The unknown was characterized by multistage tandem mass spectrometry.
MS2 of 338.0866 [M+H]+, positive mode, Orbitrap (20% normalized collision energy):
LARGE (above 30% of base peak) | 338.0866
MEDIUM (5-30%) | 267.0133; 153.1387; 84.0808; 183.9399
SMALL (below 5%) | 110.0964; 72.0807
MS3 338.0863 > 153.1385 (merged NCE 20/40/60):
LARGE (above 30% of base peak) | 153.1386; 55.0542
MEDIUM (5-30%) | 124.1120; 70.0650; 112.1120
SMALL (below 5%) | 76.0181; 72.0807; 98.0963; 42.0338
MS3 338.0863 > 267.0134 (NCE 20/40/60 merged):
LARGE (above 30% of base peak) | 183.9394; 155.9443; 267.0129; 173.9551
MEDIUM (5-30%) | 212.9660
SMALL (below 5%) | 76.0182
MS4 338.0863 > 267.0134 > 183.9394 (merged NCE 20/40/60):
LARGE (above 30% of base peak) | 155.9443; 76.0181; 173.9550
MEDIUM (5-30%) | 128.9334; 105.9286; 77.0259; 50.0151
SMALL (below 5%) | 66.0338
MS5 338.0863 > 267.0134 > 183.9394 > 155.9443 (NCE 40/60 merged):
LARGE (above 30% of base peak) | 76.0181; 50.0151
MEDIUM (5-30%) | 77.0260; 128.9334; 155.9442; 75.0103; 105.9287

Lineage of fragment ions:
C15H21BrN3O+ -(C6H4BrNO)-> C9H17N2+
C15H21BrN3O+ -(C4H9N)-> C11H12BrN2O+ -(C5H9N)-> C6H3BrNO+ -(CO)-> C5H3BrN+
1. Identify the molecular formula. C15H20BrN3O
2. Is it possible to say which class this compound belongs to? Pyridinecarboxylic acids and derivatives
3. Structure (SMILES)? N1(C2CCN(C(=O)c3cncc(Br)c3)CC2)CCCC1
